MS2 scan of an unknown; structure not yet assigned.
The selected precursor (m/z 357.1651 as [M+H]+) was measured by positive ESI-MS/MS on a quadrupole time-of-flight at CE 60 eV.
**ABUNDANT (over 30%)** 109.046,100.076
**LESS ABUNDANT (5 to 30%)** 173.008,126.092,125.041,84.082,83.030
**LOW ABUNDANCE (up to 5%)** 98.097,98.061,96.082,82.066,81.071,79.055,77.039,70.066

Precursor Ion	C17H26FN2O3S+
Diagnostic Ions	109.046 = fluorobenzyl, 100.076 = methylene-morpholinium, 84.082 = tetrahydropyridinium (piperidine type)
Formula	C17H25FN2O3S
Rdbe	6
Groups	tertiary amine, sulfonamide, benzene ring, piperidine, morpholine, aryl fluoride
Smiles	Cc1cccc(S(=O)(=O)N2CCCCC2CN2CCOCC2)c1F
